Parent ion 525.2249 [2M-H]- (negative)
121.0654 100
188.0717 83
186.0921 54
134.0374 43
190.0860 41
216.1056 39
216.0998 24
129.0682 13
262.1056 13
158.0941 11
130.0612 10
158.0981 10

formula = C14H17NO4
smiles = COCc1ccc(C(=O)N2CCCC2C(=O)O)cc1
instrument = Bruker timsTOF Pro 2
collision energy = 60 eV
ccs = 221.8
